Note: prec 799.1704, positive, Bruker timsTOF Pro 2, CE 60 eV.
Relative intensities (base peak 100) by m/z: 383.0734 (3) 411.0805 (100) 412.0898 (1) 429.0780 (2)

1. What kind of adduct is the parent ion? [2M+Na]+
2. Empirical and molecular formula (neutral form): C19H15ClF2N4O
3. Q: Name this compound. 1-(3-chlorophenyl)-4-[3-(2,6-difluorophenyl)pyrrolidine-1-carbonyl]-1H-1,2,3-triazole
4. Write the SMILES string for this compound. O=C(c1cn(-c2cccc(Cl)c2)nn1)N1CCC(c2c(F)cccc2F)C1
